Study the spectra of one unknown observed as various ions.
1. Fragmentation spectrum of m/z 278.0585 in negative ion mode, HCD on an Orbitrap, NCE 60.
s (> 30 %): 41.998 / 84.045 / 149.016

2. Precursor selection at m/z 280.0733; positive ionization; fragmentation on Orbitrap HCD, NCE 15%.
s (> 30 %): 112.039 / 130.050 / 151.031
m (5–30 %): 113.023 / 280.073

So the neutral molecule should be 279.0658 from 278.0585 as [M-H]-, 279.0660 from 280.0733 as [M+H]+.
1. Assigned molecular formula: C14H14ClNO3
2. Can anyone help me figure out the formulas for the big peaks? from the [M-H]- precursor, 149.016 C9H6Cl-, 84.045 C4H6NO-, 41.998 CNO-
3. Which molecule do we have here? 2-[(4-chloro-2,3-dihydro-1H-inden-1-yl)carbamoyl]cyclopropane-1-carboxylic acid
4. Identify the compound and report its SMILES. c1cc(Cl)c2c(c1)C(NC(=O)C1CC1C(=O)O)CC2
